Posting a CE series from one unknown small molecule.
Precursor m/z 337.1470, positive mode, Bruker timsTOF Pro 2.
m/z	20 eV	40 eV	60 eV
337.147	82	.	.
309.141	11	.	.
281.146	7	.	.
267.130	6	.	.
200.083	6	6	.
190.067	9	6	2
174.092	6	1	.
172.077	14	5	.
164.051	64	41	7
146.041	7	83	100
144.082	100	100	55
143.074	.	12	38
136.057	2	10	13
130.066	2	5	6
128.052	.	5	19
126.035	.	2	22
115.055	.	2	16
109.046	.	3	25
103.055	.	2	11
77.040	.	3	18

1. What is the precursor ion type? [M+H]+
2. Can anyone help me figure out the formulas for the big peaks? 164.051 C9H7FNO+, 146.041 C9H5FN+, 136.057 C8H7FN+, 109.046 C7H6F+
3. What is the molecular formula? C19H17FN4O
4. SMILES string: Cc1c(CC(=O)N2CCc3ccc(F)cc32)nnn1-c1ccccc1
5. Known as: 1-(6-fluoro-2,3-dihydro-1H-indol-1-yl)-2-(5-methyl-1-phenyl-1H-1,2,3-triazol-4-yl)ethan-1-one
